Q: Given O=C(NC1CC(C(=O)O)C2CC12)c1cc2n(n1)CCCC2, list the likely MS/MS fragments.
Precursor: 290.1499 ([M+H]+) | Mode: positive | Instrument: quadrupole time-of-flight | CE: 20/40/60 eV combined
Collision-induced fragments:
mz: 149.0717 166.0981 290.1506 79.0546 77.0389 272.1396 97.0652
Intensity: 1.00 0.27 0.22 0.14 0.10 0.06 0.02
ann: [C8H9N2O+] [C8H12N3O+] [C15H20N3O3+] [C6H7+] [C6H5+] [C15H18N3O2+] [C6H9O+]
CCS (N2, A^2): 166.7
